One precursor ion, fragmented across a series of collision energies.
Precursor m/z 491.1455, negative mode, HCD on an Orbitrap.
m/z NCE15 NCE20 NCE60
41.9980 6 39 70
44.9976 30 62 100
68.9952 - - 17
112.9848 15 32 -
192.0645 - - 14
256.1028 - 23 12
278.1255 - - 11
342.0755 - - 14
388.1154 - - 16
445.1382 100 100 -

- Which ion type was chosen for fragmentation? [M+HCOO]-
- Which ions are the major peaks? 445.1382 C20H22ClN6O4-, 278.1255 C12H16N5O3-, 41.9980 CNO-
- what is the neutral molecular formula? C20H23ClN6O4
- Canonical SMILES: Cn1c(=O)n(Cc2ccc(Cl)cc2)c(=O)c2c1nc(CN1CCOCC1)n2CC(N)=O
